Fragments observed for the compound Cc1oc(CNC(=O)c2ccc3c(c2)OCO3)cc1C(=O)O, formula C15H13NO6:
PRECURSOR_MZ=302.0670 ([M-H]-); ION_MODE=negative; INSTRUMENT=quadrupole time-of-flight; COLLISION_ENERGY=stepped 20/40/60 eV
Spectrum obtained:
minor [<5%]: 170.0602 171.0303 186.0543
intermediate [5-30%]: 93.0341 119.0499 120.0211 173.0406 185.0467 202.0516
dominant [>30%]: 200.0362 228.0287 229.0386 258.0766 302.0653
Ion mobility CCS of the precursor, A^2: 181.3
